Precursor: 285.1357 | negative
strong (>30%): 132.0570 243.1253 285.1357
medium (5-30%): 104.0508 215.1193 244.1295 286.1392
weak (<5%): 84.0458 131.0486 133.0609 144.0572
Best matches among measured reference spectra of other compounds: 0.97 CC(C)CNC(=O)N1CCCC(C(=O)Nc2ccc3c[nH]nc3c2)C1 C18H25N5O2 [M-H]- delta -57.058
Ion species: [M-H]-
Identify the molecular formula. C15H18N4O2
Which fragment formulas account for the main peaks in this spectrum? 243.1253 C13H15N4O-; 215.1193 C13H15N2O-; 132.0570 C7H6N3-
Write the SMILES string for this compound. CC(=O)N1CCCC(C(=O)Nc2ccc3c[nH]nc3c2)C1
Record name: 1-acetyl-N-(2H-indazol-6-yl)piperidine-3-carboxamide
Which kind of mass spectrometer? Bruker timsTOF Pro 2
Which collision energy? stepped 20/40/60 eV
CCS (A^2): 173.0
